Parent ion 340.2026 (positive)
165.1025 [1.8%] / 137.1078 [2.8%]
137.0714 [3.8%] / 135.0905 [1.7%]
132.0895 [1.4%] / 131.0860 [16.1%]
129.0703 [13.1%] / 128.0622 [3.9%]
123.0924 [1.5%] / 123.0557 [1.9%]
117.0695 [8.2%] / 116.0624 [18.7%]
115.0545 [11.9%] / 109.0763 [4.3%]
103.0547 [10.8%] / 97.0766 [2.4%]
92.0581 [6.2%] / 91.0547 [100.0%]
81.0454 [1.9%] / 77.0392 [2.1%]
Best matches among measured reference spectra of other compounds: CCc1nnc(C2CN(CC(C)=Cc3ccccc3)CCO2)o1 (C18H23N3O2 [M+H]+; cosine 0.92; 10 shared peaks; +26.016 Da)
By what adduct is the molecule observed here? [M+H]+
Proposed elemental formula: C20H25N3O2
Deduce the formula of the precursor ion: C20H26N3O2+
Fragmentation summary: 131.0860 C10H11+; 129.0703 C10H9+; 128.0622 C10H8+; 116.0624 C9H8+; 115.0545 C9H7+; 109.0763 C6H9N2+; 103.0547 C8H7+; 91.0547 C7H7+
The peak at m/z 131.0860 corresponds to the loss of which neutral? C10H15N3O2
Class-specific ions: 91.0547 = benzyl/tropylium, 77.0392 = phenyl
Functional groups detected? amide, benzene ring, imidazole
Inferred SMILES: c1ccccc1CC1(C(=O)NC2CCOC2c2nccn2CC)CC1
Instrument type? Bruker timsTOF Pro 2
Which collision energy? 60 eV
CCS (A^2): 181.0
